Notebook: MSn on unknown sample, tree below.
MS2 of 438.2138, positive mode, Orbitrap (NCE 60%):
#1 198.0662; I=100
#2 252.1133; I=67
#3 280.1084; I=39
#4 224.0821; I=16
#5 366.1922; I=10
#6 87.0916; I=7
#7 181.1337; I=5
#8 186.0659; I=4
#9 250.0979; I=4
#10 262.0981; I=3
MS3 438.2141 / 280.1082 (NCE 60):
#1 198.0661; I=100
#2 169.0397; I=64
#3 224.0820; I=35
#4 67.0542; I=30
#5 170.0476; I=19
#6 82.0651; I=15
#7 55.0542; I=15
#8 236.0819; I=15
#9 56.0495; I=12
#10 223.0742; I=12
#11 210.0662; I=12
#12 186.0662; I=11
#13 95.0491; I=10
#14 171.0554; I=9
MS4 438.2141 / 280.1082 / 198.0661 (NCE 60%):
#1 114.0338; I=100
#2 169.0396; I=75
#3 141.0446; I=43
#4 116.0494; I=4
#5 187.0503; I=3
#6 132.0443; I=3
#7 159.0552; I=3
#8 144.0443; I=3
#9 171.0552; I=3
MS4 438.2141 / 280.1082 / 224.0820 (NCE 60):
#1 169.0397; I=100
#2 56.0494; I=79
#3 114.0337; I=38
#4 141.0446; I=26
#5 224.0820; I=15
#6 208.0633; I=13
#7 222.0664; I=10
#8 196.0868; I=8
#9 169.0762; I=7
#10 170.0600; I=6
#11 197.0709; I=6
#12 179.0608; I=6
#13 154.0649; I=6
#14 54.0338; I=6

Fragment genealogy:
C23H28N5O4+, minus C7H14N2O2 gives C16H14N3O2+, minus C5H6O gives C11H8N3O+
C23H28N5O4+, minus C7H14N2O2 gives C16H14N3O2+, minus C3H4O gives C13H10N3O+
State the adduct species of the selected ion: [M+H]+. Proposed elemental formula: C23H27N5O4. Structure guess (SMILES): CCOC(=O)N1CCN(C(=O)C2CCN(c3ncnc4c3oc3ccccc34)CC2)CC1.
